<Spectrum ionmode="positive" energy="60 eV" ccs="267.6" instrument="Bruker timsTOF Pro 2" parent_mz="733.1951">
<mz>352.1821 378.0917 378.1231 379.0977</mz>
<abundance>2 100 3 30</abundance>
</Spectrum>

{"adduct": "[2M+Na]+", "formula": "C15H21N3O3S2"}
